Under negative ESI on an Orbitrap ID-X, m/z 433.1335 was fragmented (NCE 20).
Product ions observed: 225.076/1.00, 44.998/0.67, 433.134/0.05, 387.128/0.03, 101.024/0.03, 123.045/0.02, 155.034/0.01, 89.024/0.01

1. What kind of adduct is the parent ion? [M+HCOO]-
2. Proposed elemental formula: C17H24O10
3. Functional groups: ester, ketone, alcohol, methoxy, glycoside
4. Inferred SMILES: COC(=O)C1=COC(OC2OC(CO)C(O)C(O)C2O)C2C(C)C(=O)CC12
5. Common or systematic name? 7-Ketologanin
6. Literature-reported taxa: Lonicera caerulea, Lonicera tatarica
